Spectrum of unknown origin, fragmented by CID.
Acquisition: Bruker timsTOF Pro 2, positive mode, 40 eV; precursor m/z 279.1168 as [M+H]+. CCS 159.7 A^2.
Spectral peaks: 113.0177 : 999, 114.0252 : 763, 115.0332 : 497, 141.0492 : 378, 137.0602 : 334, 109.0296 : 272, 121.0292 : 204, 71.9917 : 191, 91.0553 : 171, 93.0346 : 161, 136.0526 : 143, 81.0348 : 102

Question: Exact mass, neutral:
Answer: 278.1089
Question: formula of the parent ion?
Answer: C14H19N2O2S+
Question: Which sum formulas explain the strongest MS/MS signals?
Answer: 115.0332 C4H7N2S+, 114.0252 C4H6N2S+, 113.0177 C4H5N2S+
Question: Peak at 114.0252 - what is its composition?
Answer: C4H6N2S+
Question: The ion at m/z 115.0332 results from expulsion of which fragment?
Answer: C10H12O2
Question: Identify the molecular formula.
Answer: C14H18N2O2S
Question: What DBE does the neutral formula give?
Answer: 7
Question: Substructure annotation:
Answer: thioether; benzene ring; imidazole
Question: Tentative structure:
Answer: CCOc1ccccc1OCCSc1nccn1C
